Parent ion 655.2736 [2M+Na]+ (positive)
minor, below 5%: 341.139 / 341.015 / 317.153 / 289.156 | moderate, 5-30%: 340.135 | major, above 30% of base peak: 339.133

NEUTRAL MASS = 316.1423
FORMULA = C17H20N2O4
INSTRUMENT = Bruker timsTOF Pro 2
COLLISION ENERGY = 40 eV
CCS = 241.5
